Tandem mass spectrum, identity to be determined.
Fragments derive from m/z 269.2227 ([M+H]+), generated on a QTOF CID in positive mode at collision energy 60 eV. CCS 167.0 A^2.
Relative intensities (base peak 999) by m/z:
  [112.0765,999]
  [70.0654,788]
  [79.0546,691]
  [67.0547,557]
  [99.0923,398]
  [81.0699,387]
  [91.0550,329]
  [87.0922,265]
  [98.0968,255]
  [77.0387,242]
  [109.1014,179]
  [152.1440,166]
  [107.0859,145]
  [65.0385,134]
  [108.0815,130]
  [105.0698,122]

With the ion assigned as [M+H]+, the free molecule has mass 269.2227 - 1.0073 = 268.2154.
Even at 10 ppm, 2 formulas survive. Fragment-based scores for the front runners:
C15H28N2O2 +1.3 ppm, 88%
C8H25FN8O +7.0 ppm, 5%
Annotation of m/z 152.1440 as C10H18N+ requires C15H28N2O2; C8H25FN8O cannot supply it.
The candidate C15H28N2O2 wins on explained fragment intensity; error +1.3 ppm, RDBE 3.
Fragment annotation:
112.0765 C6H10NO+, loss of C9H19NO
99.0923 C5H11N2+, loss of C10H18O2
79.0546 C6H7+, loss of C9H22N2O2
70.0654 C4H8N+, loss of C11H21NO2
67.0547 C5H7+, loss of C10H22N2O2
Structure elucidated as COC1(CN2CCN(C(C)=O)CC2)CCCCCC1; its formula is C15H28N2O2.
